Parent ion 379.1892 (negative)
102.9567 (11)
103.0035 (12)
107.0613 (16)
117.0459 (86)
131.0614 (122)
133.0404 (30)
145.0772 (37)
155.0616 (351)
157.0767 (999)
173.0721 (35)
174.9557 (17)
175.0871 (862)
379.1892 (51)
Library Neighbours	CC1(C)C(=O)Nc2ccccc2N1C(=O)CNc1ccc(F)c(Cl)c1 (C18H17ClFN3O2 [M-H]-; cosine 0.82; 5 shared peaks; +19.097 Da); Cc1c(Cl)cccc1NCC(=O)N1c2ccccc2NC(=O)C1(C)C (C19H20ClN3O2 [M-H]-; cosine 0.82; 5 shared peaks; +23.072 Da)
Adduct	[M-H]-
Formula	C20H24N6O2
Precursor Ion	C20H23N6O2-
Fragments	175.0871 C10H11N2O-, 173.0721 C10H9N2O-, 157.0767 C10H9N2-, 155.0616 C10H7N2-, 145.0772 C9H9N2-, 131.0614 C8H7N2-, 117.0459 C7H5N2-
Smiles	O=C(Nc1ccccc1N1CCCC1=O)NC1CCCN(c2ncccn2)C1
Instrument	Orbitrap ID-X
Collision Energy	NCE 20/30/60 merged
